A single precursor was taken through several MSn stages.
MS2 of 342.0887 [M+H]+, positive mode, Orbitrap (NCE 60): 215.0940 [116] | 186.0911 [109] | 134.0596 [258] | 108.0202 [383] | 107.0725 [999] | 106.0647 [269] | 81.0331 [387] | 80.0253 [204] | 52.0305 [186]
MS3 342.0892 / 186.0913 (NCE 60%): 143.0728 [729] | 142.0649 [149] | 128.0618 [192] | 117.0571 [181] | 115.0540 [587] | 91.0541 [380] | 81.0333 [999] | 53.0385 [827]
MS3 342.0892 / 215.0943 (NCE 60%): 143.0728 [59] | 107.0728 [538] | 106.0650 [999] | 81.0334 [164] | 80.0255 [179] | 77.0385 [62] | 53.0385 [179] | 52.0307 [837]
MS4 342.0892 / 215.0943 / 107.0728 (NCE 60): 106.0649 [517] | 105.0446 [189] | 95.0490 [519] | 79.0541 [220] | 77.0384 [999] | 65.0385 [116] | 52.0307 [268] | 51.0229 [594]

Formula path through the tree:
C19H17ClNO3+, minus C7H5ClO2 gives C12H12NO+
C19H17ClNO3+, minus C6H4ClO gives C13H13NO2+, minus C6H4O2 gives C7H9N+
Question: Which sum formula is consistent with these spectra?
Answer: C19H16ClNO3
Question: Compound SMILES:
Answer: CN(C(=O)c1ccc(COc2ccccc2Cl)o1)c1ccccc1
